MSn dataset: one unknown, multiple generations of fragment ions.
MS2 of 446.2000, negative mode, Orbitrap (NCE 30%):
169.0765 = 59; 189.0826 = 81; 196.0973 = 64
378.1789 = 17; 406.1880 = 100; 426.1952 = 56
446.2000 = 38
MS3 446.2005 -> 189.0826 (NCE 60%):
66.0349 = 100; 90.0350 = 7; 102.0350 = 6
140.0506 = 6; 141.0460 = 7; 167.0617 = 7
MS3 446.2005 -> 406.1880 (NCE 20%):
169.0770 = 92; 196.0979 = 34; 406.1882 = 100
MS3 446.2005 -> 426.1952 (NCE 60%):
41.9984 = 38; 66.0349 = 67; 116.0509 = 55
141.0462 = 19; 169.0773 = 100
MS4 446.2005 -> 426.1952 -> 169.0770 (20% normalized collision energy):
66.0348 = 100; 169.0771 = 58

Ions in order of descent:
C22H26F2N5O3- -(F2H2)-> C22H24N5O3-
C22H26F2N5O3- -(FH)-> C22H25FN5O3-
{"adduct": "[M-H]-", "formula": "C22H27F2N5O3", "smiles": "CC(F)(F)c1ccc(Cn2cc(CCNC(=O)C34CCC(C(=O)O)(CC3)CC4)nn2)nc1"}
